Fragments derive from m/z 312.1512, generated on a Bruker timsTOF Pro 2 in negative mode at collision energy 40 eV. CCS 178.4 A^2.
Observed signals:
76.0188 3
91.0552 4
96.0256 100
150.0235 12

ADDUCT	[M-H]-
FORMULA	C18H20FN3O
FRAGMENTS	150.0235 C7H3FN2O-, 96.0256 C5H3FN-, 91.0552 C7H7-
SMILES	CC(NC(=O)NCC1CC1c1ccccc1)c1cncc(F)c1
